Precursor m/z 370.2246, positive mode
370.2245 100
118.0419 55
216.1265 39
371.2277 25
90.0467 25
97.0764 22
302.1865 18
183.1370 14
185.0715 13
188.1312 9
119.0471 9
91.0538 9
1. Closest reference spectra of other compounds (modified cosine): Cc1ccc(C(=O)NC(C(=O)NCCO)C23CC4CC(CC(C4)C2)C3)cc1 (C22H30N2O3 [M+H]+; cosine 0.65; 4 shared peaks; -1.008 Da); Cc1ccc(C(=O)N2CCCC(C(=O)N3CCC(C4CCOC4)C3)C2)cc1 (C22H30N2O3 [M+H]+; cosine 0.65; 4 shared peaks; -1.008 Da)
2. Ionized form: [M+H]+
3. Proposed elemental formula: C20H27N5O2
4. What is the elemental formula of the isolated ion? C20H28N5O2+
5. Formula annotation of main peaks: 302.1865 C17H24N3O2+; 97.0764 C5H9N2+; 90.0467 C7H6+
6. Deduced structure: CC(C)NC(=O)CN1CCN(C(=O)c2ccc(Cn3ccnc3)cc2)CC1
7. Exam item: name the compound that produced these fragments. 2-(4-{4-[(1H-imidazol-1-yl)methyl]benzoyl}piperazin-1-yl)-N-(propan-2-yl)acetamide
8. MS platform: Bruker timsTOF Pro 2
9. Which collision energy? stepped 20/40/60 eV
10. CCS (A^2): 189.7
